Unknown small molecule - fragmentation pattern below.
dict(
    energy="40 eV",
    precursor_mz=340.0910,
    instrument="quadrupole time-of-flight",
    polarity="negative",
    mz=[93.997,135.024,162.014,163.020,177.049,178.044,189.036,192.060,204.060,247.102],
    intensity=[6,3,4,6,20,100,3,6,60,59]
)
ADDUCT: [M-H]-
NEUTRAL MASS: 341.0980
PRECURSOR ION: C13H18N5O2S2-
FRAGMENTS: 247.102 C12H15N4S-, 204.060 C10H10N3S-, 192.060 C9H10N3S-, 178.044 C8H8N3S-, 177.049 C9H9N2S-, 162.014 C7H4N3S-, 93.997 CH4NO2S-
FORMULA: C13H19N5O2S2
RDBE: 7
GROUPS: sulfonamide, piperazine, thiophene, pyrimidine
SMILES: CCc1cc2c(N3CCN(S(=O)(=O)NC)CC3)ncnc2s1
NAME: 4-{6-ethylthieno[2,3-d]pyrimidin-4-yl}-N-methylpiperazine-1-sulfonamide
